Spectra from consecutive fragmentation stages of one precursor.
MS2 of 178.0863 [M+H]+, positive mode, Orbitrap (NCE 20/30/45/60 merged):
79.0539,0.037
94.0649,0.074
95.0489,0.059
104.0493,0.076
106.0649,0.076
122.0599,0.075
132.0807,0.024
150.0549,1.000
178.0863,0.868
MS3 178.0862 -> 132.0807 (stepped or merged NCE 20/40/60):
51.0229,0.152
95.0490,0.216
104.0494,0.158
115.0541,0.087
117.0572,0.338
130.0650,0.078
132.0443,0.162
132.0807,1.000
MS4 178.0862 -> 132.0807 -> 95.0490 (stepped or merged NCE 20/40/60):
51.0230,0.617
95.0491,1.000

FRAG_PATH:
C10H12NO2+ -(CH2O2)-> C9H10N+
Suggest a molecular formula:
C10H11NO2
Candidate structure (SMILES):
O=C(O)c1ccc2c(c1)CCCN2
